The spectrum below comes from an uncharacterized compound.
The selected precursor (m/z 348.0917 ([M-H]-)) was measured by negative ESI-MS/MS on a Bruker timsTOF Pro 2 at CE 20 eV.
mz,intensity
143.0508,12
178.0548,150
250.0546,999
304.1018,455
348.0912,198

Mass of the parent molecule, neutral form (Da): 349.0984. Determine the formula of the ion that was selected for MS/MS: C17H18NO5S-. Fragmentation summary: 304.1018 C16H18NO3S-; 250.0546 C12H12NO3S-; 178.0548 C6H12NO3S-. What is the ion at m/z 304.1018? C16H18NO3S-. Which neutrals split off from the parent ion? CO2 (carbon dioxide) to 304.1018. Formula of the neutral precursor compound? C17H19NO5S. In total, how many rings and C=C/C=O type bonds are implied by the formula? 9. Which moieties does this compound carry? carboxylic acid, sulfonamide, benzene ring. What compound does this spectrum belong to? 3-[(2-cyclobutoxyethyl)sulfamoyl]naphthalene-1-carboxylic acid. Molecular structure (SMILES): O=C(O)c1cc(S(=O)(=O)NCCOC2CCC2)cc2ccccc12.
